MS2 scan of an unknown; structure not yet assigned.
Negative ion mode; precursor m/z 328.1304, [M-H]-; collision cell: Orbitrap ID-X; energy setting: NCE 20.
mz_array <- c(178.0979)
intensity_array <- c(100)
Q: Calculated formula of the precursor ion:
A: C17H18N3O4-
Q: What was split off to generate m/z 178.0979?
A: C8H6O3
Q: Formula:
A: C17H19N3O4
Q: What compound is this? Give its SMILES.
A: Cc1nn(C)c(C)c1C(=O)N1CCOc2ccccc2C1C(=O)O
